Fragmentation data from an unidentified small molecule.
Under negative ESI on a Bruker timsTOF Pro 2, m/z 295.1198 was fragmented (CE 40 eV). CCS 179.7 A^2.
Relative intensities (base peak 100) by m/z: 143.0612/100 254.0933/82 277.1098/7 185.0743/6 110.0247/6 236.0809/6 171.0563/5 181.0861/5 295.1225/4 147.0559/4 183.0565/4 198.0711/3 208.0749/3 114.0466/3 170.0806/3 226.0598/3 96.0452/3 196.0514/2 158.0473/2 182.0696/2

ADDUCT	[M-H]-
NEUTRAL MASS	296.1273
PRECURSOR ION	C16H15N4O2-
FRAGMENTS	277.1098 C16H13N4O-, 254.0933 C14H12N3O2-, 143.0612 C9H7N2-
NEUTRAL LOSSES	H2O (water) to 277.1098
FORMULA	C16H16N4O2
RDBE	11
GROUPS	amide, alcohol, nitrile, benzene ring, pyrrolidine, pyrazole
SMILES	N#CCC1(O)CCN(C(=O)c2c[nH]nc2-c2ccccc2)C1
NAME	2-[3-hydroxy-1-(3-phenyl-1H-pyrazole-4-carbonyl)pyrrolidin-3-yl]acetonitrile
